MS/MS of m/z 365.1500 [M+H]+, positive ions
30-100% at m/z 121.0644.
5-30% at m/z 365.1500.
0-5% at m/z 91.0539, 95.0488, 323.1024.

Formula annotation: C21H20N2O4. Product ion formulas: 121.0644 C8H9O+. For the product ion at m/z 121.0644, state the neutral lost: C13H12N2O3. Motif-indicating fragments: 121.0644 = methoxybenzyl; 91.0539 = benzyl/tropylium. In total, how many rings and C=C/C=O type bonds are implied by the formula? 13. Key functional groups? methoxy, benzene ring, furan, pyrimidine. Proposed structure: c1cc(Cn2c(=O)n(C(C)C)c(=O)c3oc4ccccc4c32)ccc1OC. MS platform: Orbitrap ID-X. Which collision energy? merged NCE 20/30/60.
